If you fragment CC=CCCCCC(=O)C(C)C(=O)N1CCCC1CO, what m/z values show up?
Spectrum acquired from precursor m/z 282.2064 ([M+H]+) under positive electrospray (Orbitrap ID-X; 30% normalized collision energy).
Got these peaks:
strong (>30%): 84.0804 102.0910 128.0703
medium (5-30%): 55.0540 56.0493 67.0539 85.0644 97.1008 125.0957 140.1067 264.1959 282.2068
weak (<5%): 43.0177 81.0695 100.0753 107.0852
